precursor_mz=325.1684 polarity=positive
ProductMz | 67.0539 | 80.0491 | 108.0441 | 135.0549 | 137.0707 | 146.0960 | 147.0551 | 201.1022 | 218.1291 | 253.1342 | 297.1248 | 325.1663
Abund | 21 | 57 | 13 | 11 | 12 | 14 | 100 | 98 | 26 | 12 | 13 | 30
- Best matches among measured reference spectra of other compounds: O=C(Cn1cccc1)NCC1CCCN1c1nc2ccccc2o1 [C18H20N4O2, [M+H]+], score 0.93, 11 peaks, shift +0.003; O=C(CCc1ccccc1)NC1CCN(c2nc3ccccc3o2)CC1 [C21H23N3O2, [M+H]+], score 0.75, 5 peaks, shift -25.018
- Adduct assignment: [M+H]+
- neutral_monoisotopic_mass: 324.1620
- Formula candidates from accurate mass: C12H22F2N4O4 (+0.7 ppm), C16H25N2O3P (+2.6 ppm), C15H24N4O2S (-2.7 ppm); 16 CHNOPSFCl formulas within 5 ppm
- So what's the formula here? C15H24N4O2S
- SMILES: COc1nn(C)cc1C(=O)N1CCCN(C2CCSC2)CC1
- Can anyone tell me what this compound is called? 1-(3-methoxy-1-methyl-1H-pyrazole-4-carbonyl)-4-(thiolan-3-yl)-1,4-diazepane
- Which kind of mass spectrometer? Orbitrap ID-X
- Energy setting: 45% (normalized)
